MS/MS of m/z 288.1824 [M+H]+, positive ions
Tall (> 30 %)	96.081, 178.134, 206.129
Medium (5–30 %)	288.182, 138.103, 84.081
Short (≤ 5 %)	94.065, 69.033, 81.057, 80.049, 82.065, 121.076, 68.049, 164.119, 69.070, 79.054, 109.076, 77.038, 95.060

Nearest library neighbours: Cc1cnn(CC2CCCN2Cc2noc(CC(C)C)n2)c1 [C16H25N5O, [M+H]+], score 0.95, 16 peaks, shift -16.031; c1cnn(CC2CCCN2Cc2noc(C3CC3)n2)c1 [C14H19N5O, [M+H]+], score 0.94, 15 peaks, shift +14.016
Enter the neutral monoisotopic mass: 287.1746
Formula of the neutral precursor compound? C15H21N5O
Which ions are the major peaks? 206.129 C11H16N3O+, 178.134 C10H16N3+, 138.103 C7H12N3+, 96.081 C6H10N+, 94.065 C6H8N+, 84.081 C5H10N+, 81.057 C5H7N+, 80.049 C5H6N+
2D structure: n1oc(C2CC2)nc1CN1CCCC1Cn1cc(C)cn1
MS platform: Bruker timsTOF Pro 2
Collision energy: 20/40/60 eV combined
Collision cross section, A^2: 168.8
